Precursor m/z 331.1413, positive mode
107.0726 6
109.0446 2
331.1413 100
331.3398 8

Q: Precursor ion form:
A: [M+Na]+
Q: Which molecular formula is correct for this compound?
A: C19H20N2O2
Q: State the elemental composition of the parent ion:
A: C19H20N2NaO2+
Q: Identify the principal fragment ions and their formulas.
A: 107.0726 C7H9N+
Q: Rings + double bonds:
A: 11
Q: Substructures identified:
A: amide, lactam, benzene ring
Q: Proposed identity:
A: N-[3-(2-oxopyrrolidin-1-yl)phenyl]-3-phenylpropanamide
Q: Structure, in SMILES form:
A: O=C(CCc1ccccc1)Nc1cccc(N2CCCC2=O)c1
Q: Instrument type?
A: Orbitrap ID-X
Q: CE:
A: NCE 20%
